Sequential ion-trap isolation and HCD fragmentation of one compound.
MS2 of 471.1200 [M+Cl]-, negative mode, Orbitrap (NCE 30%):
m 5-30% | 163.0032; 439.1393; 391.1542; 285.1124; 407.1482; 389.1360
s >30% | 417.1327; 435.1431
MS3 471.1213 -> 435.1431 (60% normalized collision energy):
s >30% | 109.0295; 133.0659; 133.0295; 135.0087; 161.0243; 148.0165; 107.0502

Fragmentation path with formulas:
C25H24ClO7- -(ClH)-> C25H23O7-
Formula	C25H24O7
Smiles	CC(C)=CCc1c2c(c(O)c3c1OC1Oc4cc(O)ccc4C1(O)C3=O)C=CC(C)(C)O2
Name	Erysenegalensein J
